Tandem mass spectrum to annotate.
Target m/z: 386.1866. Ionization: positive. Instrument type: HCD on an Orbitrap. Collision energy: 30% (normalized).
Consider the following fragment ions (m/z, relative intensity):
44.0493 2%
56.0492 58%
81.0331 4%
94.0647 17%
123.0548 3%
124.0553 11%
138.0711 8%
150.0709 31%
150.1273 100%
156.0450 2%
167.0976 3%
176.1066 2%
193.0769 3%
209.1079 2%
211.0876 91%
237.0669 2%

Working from [M+H]+: M = 386.1866 - 1.0073 = 385.1793 Da.
5 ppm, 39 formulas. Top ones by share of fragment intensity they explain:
C16H25ClFN7O 0.0 ppm, 99%
C15H25FN7O2P +0.5 ppm, 99%
C14H21F2N9O2 +1.8 ppm, 99%
C21H24FN3O3 -2.2 ppm, 100%
C14H24FN9OS -4.0 ppm, 99%
C14H21F2N9O2 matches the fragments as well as C21H24FN3O3; still, the formula is C21H24FN3O3 (-2.2 ppm, RDBE 11).
What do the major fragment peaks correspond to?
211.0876 C10H12FN2O2+, loss of C11H13NO
150.1273 C10H16N+, loss of C11H9FN2O3
150.0709 C9H9FN+, loss of C12H16N2O3
94.0647 C6H8N+, loss of C15H17FN2O3
56.0492 C3H6N+, loss of C18H19FN2O3
Correct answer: CC(C)(C)c1ccc(NC(=O)NCC2CN(c3ccc(F)cc3)C(=O)O2)cc1 with formula C21H24FN3O3
